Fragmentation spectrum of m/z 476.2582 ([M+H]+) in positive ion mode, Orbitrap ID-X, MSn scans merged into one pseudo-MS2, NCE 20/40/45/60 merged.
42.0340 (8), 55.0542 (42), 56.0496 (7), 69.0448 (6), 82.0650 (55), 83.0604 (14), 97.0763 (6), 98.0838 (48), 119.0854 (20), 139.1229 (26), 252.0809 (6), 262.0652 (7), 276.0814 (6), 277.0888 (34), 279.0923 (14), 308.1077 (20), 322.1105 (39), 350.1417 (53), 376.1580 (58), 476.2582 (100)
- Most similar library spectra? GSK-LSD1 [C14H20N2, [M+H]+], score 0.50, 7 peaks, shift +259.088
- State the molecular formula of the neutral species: C26H30FN7O
- Formula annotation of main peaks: 376.1580 C21H19FN5O+, 350.1417 C19H17FN5O+, 82.0650 C5H8N+
- Suggested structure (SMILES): O(C)c1cc2c(-c3cnn4cc(N5CCC(N6CCN(C)CC6)CC5)cnc34)ccnc2cc1F
- What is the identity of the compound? ALK2-IN-4
